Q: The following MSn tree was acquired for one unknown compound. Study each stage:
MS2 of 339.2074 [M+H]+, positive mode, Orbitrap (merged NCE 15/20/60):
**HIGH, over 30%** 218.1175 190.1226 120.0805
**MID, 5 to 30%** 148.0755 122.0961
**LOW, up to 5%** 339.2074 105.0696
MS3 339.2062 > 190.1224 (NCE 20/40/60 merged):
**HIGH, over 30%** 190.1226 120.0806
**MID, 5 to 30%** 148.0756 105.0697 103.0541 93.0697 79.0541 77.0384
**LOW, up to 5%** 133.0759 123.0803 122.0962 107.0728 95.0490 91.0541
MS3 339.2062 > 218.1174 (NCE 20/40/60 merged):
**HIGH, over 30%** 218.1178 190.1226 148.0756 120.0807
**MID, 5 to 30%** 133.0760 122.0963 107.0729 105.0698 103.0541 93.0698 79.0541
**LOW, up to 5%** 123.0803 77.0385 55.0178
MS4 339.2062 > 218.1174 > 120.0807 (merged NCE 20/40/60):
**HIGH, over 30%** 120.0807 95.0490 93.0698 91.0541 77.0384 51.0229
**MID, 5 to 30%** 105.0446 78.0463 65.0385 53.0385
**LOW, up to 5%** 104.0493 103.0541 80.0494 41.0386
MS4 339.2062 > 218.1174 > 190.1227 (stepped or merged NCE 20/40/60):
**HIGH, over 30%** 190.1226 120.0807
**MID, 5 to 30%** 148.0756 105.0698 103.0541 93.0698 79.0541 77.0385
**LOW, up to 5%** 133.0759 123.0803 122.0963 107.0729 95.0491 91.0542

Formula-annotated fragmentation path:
C21H27N2O2+ -(C9H11NO)-> C12H16NO+
C21H27N2O2+ -(C8H11N)-> C13H16NO2+ -(C5H6O2)-> C8H10N+
C21H27N2O2+ -(C8H11N)-> C13H16NO2+ -(CO)-> C12H16NO+
{"formula": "C21H26N2O2", "smiles": "Cc1ccc(NC(=O)CCCC(=O)Nc2ccc(C)c(C)c2)cc1C"}
